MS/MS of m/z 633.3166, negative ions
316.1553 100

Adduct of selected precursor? [2M-H]-
Which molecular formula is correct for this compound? C18H23NO4
Instrument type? Bruker timsTOF Pro 2
Collision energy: 20 eV
Collision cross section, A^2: 240.2
